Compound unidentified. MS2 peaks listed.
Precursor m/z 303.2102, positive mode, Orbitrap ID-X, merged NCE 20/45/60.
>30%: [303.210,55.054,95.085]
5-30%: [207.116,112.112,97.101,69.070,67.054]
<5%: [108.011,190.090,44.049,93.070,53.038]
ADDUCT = [M+H]+
PRECURSOR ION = C15H31N2O2S+
FRAGMENTS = 207.116 C8H19N2O2S+, 112.112 C7H14N+, 108.011 C2H6NO2S+, 97.101 C7H13+, 95.085 C7H11+, 69.070 C5H9+, 67.054 C5H7+, 55.054 C4H7+
FORMULA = C15H30N2O2S
GROUPS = secondary amine, sulfonamide
SMILES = C(C)(NCC1CCCCC1NS(C)(=O)=O)C1CCCC1
